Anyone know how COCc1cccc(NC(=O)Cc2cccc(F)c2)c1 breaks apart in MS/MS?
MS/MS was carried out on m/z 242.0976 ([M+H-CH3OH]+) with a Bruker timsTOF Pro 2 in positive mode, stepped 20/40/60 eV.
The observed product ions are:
STRONG, >30%: [109.0457 [C7H6F+] 242.0983 [C15H13FNO+] 214.1033 [C14H13FN+] 106.0655 [C7H8N+] 183.0632 222.0916 [C15H12NO+]]
MEDIUM, 5-30%: [132.0453 [C8H6NO+] 197.0768]
